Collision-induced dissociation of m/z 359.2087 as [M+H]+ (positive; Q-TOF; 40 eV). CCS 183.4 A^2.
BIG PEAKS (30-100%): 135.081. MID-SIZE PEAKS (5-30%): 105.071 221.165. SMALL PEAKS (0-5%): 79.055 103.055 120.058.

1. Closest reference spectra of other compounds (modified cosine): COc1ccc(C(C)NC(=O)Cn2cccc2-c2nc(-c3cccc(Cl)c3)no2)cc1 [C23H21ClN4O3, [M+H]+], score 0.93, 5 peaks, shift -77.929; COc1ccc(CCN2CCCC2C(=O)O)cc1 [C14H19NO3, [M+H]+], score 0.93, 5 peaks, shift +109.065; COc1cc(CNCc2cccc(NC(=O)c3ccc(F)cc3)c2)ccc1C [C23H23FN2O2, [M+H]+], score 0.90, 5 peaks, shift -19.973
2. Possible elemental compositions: C11H28ClFN8O2 (+1.8 ppm), C10H28FN8O3P (+2.3 ppm), C19H26N4O3 (+2.6 ppm), C15H30F3N2O2P (+4.8 ppm); 43 CHNOPSFCl formulas within 10 ppm
3. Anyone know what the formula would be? C19H26N4O3
4. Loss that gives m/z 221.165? C6H6N2O2
5. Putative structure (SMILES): C(CN1CCN(C(=O)NCc2cc(C)on2)CC1)c1ccc(OC)cc1
